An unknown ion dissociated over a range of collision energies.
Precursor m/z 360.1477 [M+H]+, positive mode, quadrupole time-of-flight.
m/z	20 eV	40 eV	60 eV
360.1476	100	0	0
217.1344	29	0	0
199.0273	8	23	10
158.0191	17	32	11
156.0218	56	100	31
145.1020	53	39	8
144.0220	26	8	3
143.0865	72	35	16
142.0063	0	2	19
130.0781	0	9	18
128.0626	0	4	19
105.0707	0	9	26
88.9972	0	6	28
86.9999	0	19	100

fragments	217.1344 C13H17N2O+; 199.0273 C8H8ClN2O2+; 156.0218 C7H7ClNO+; 145.1020 C11H13+; 144.0220 C6H7ClNO+; 143.0865 C11H11+; 142.0063 C6H5ClNO+; 130.0781 C10H10+
formula	C19H22ClN3O2
smiles	COc1ncc(CNC(=O)N2CC(Cc3cccc(C)c3)C2)cc1Cl
